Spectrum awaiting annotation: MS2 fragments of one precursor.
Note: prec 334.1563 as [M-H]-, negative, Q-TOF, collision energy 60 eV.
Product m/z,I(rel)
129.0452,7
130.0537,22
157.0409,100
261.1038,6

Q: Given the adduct [M-H]-, what is the neutral mass? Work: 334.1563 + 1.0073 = 335.1636 Da.
The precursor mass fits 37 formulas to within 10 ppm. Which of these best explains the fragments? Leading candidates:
C20H21N3O2 +0.6 ppm, 95%
C17H22FN3O3 -2.8 ppm, 90%
C13H18FN9O +5.2 ppm, 95%
C17H25N3O2S -9.5 ppm, 90%
Parsimony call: C20H21N3O2 (+0.6 ppm, RDBE 12) beats C13H18FN9O, which covers the fragments equally but needs more heteroatom kinds.
Main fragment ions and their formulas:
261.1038 C17H13N2O-, loss of C3H7NO
157.0409 C9H5N2O-, loss of C11H15NO
130.0537 C8H6N2-, loss of C12H14NO2
129.0452 C8H5N2-, loss of C12H15NO2
Cleavage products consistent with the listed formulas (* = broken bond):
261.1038 *n1ccc2ccc(NC(=O)c3ccc(C)cc3C)cc21
157.0409 *C(=O)Nc1ccc2ccn(*)c2c1
130.0537 *Nc1ccc2ccn(*)c2c1
129.0452 *Nc1ccc2ccn(*)c2c1
What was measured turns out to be C(=O)(Cn1ccc2ccc(NC(=O)c3ccc(C)cc3C)cc21)NC, i.e. C20H21N3O2.
